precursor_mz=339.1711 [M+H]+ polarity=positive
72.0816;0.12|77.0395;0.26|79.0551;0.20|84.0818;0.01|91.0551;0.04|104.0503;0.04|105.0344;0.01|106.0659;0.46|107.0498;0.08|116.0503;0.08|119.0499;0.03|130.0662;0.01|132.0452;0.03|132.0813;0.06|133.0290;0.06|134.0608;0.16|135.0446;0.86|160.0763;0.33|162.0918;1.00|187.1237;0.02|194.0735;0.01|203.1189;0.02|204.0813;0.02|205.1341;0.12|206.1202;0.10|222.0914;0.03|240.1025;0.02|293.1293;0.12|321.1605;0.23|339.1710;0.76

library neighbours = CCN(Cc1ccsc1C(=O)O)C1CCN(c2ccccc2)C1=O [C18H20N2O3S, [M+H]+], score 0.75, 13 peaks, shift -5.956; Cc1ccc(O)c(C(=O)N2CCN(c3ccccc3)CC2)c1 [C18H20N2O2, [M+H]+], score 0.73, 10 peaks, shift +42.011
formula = C20H22N2O3
fragments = 321.1605 C20H21N2O2+; 162.0918 C10H12NO+; 160.0763 C10H10NO+; 135.0446 C8H7O2+; 134.0608 C8H8NO+; 106.0659 C7H8N+; 79.0551 C6H7+; 77.0395 C6H5+
groups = carboxylic acid; lactam; tertiary amine; benzene ring
smiles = CCN(Cc1ccccc1C(=O)O)C1CCN(c2ccccc2)C1=O
instrument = Bruker timsTOF Pro 2
collision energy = stepped 20/40/60 eV
ccs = 179.9
